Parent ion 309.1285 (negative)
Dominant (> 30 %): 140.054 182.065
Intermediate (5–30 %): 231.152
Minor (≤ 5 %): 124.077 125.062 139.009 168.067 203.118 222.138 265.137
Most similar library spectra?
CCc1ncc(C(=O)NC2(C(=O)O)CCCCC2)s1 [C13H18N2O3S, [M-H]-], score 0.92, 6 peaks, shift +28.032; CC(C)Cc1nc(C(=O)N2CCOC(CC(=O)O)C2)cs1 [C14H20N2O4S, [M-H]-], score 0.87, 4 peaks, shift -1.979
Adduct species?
[M-H]-
Q: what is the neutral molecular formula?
C15H22N2O3S
For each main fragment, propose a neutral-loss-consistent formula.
265.137 C14H21N2OS-; 168.067 C8H10NO3-; 140.054 C7H10NS-
Which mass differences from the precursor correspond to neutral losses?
CO2 (carbon dioxide) to 265.137
Q: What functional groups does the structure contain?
carboxylic acid, amide, thiazole
Structure, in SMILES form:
C(=O)(NC1(C(=O)O)CCCCC1)c1cnc(C(C)(C)C)s1
Which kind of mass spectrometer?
Bruker timsTOF Pro 2
Energy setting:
40 eV
CCS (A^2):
183.3
